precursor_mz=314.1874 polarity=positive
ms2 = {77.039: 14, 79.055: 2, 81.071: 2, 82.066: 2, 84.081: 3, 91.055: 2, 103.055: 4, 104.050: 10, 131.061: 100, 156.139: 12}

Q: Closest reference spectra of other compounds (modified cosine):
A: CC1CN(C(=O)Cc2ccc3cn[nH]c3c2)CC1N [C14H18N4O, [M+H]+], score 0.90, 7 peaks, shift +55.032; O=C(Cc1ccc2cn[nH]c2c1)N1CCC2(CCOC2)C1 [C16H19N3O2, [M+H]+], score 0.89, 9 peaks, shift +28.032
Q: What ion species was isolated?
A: [M+H]+
Q: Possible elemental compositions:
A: C18H23N3O2 (+3.5 ppm), C14H29ClFNO3 (-6.0 ppm), C13H24ClN7 (+6.2 ppm), C13H21F2N7 (-8.1 ppm), C15H24F5N (-8.8 ppm); 26 CHNOPSFCl formulas within 10 ppm
Q: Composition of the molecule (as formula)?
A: C18H23N3O2
Q: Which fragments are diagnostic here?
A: 91.055 = benzyl/tropylium; 84.081 = tetrahydropyridinium (piperidine type); 77.039 = phenyl
Q: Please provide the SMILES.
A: O=C(Cc1ccc2[nH]ncc2c1)N1CCC(C2CCOC2)CC1
Q: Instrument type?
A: Bruker timsTOF Pro 2
Q: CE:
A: 60 eV
Q: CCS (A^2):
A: 183.4
